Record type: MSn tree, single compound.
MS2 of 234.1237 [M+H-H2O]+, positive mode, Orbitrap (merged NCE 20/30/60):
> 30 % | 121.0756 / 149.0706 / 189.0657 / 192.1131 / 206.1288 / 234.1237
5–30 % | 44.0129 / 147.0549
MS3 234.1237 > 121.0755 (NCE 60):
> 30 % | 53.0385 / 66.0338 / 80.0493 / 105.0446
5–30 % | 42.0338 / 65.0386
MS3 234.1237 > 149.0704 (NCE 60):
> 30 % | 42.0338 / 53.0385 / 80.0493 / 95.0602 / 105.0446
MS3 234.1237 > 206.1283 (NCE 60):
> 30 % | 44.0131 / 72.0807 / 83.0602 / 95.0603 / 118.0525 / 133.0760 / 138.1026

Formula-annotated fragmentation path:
C12H16N3O2+ -(C5H7NO2)-> C7H9N2+
C12H16N3O2+ -(C4H7NO)-> C8H9N2O+
C12H16N3O2+ -(CO)-> C11H16N3O+
formula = C12H17N3O3
smiles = C(C)N1C(=O)CCC(C(=O)O)C1c1cnn(C)c1
